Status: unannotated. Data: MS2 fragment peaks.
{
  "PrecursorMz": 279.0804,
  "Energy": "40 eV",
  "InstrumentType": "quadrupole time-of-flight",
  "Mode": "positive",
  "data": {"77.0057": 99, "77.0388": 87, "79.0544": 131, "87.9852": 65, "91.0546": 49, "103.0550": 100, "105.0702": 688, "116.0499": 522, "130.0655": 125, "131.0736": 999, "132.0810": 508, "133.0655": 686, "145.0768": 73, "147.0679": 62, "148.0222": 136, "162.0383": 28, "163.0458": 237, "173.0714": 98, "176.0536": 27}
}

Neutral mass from [M+H]+: 279.0804 - 1.0073 = 278.0731 Da.
Accurate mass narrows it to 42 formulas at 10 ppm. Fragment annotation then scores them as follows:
C13H14N2O3S +2.2 ppm, 100%
C9H13F2N4O2P -4.7 ppm, 96%
C7H15N6O2PS +5.9 ppm, 100%
C6H14F3N4O3P -8.8 ppm, 92%
Tied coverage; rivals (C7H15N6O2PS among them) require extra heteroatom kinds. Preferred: C13H14N2O3S, +2.2 ppm, RDBE 8.
What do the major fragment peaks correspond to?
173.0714 C10H9N2O+, loss of C3H6O2S
105.0702 C8H9+, loss of C5H6N2O3S
103.0550 C8H7+, loss of C5H8N2O3S
77.0388 C6H5+, loss of C7H10N2O3S; phenyl
77.0057 C2H5OS+, loss of C11H10N2O2
Here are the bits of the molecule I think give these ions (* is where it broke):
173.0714 *c1nnc(-c2ccc(C)c(C)c2)o1
105.0702 *c1ccc(C)c(C)c1
103.0550 *c1ccc(C)c(C)c1
77.0057 *SCC(*)=O
It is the C13H14N2O3S compound drawn as COC(=O)CSc1nnc(-c2ccc(C)c(C)c2)o1.
